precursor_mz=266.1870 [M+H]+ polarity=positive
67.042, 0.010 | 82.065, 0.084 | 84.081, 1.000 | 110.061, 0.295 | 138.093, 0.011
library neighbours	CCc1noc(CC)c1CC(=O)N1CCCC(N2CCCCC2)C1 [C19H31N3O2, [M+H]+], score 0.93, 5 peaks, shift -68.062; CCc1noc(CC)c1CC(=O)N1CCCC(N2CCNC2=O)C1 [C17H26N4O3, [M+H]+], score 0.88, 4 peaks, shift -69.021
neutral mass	265.1790
formula	C14H23N3O2
diagnostic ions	84.081 = tetrahydropyridinium (piperidine type)
smiles	C(C)c1noc(CC)c1CNC(=O)C1CCCCN1
instrument	Bruker timsTOF Pro 2
collision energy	40 eV
ccs	172.6
